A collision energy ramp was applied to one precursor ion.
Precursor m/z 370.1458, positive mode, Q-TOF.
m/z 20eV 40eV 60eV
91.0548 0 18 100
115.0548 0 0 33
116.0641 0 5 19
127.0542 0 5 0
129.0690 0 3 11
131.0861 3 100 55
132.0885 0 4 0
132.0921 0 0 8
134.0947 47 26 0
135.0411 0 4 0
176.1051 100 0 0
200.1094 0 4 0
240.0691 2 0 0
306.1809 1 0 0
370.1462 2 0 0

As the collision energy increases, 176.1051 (C9H15NNaO+) gives way to 91.0548 (C7H7+) as the dominant ion.
Adduct: [M+Na]+
Can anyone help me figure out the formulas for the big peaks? 176.1051 C9H15NNaO+; 134.0947 C7H13NNa+; 131.0861 C10H11+; 129.0690 C10H9+; 91.0548 C7H7+
Which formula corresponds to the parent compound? C19H25NO3S
Q: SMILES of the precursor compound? O=C(CS(=O)(=O)C1CCCc2ccccc21)NC(C1CC1)C1CC1
